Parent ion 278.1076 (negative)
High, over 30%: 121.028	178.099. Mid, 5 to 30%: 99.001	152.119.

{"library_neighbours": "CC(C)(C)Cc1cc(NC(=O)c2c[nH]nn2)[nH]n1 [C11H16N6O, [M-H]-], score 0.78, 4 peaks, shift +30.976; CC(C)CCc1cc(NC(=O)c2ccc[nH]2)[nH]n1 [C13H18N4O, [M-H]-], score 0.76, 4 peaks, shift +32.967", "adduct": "[M-H]-", "formula": "C12H17N5OS", "smiles": "CC(C)(C)Cc1cc(NC(=O)Nc2nccs2)n[nH]1", "instrument": "Bruker timsTOF Pro 2", "collision_energy": "40 eV", "ccs": "267.3"}
